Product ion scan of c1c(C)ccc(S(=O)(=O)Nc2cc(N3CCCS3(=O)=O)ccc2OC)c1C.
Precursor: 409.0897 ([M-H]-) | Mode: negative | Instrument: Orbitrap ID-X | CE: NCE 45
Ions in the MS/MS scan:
large (30-100%): 169.032	302.072	317.096
medium (5-30%): 63.962	79.981	237.103	238.110
small (0-5%): 147.056
